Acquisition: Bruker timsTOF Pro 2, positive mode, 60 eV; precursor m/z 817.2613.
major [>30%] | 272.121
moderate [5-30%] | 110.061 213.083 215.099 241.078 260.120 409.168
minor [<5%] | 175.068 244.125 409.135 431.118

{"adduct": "[2M+H]+", "neutral_mass": "408.1268", "formula": "C18H21FN4O4S", "groups": "amide, lactam, sulfone, benzene ring, pyrazole, aryl fluoride", "smiles": "CN1C(=O)CC(CNC(=O)CS(C)(=O)=O)C1c1cnn(-c2ccc(F)cc2)c1"}
